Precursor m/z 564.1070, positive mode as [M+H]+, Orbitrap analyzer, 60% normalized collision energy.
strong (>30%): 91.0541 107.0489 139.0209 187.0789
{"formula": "C25H20F7NO4S", "class": "Benzene and substituted derivatives / Biphenyls and derivatives", "groups": "amide; sulfone; alcohol; benzene ring; trifluoromethyl; aryl fluoride", "smiles": "CCS(=O)(=O)c1ccc(CC(=O)Nc2ccc(-c3ccc(C(O)(C(F)(F)F)C(F)(F)F)cc3F)cc2)cc1"}
